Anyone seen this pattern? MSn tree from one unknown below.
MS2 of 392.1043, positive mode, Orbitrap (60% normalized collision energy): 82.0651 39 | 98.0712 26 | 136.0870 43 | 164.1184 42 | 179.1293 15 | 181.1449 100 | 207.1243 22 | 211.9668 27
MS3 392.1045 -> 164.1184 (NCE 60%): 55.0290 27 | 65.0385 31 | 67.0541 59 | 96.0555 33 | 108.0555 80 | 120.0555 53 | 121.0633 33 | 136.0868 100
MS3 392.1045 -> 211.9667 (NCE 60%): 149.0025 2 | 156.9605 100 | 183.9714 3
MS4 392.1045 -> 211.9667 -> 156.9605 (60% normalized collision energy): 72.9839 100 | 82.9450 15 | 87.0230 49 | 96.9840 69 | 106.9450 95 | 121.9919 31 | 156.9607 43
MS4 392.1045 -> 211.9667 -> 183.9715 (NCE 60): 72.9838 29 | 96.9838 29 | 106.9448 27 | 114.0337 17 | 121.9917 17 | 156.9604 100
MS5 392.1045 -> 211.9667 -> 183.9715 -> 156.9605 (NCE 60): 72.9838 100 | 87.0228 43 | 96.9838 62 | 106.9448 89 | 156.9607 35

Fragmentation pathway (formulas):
C18H20Cl2N5O+ -(C9H6Cl2N2O)-> C9H14N3+
C18H20Cl2N5O+ -(C9H16N4)-> C9H4Cl2NO+ -(C2HNO)-> C7H3Cl2+
C18H20Cl2N5O+ -(C9H16N4)-> C9H4Cl2NO+ -(CO)-> C8H4Cl2N+ -(CHN)-> C7H3Cl2+
Adduct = [M+H]+
Formula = C18H19Cl2N5O
Smiles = c1c(C(=O)N2CCC(c3nncn3CC)CC2)[nH]c2ccc(Cl)c(Cl)c12
